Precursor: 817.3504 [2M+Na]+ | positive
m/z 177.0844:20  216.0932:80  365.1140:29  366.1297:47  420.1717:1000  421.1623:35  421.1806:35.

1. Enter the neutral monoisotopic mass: 397.1802
2. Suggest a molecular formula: C22H24FN3O3
3. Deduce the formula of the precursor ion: C44H48F2N6NaO6+
4. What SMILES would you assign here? COc1ccc(C(=O)NCCc2nc3c(F)cccc3n2C)c(OCC2CC2)c1
5. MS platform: Bruker timsTOF Pro 2
6. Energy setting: 60 eV
7. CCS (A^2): 282.9
